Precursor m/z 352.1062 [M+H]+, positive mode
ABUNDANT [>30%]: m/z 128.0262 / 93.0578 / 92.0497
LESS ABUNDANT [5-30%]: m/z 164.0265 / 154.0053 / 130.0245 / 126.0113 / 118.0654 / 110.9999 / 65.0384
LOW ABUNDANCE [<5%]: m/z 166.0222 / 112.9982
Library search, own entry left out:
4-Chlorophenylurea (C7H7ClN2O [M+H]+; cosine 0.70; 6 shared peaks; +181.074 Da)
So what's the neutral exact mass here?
351.0986
Empirical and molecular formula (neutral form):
C16H18ClN3O4
Functional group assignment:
amide; imide; urea; benzene ring; aryl chloride
Suggested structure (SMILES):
CCCCN1C(=O)C(=O)N(CCC(=O)Nc2ccccc2Cl)C1=O
MS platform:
Bruker timsTOF Pro 2
Which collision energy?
60 eV
Collision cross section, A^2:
185.4
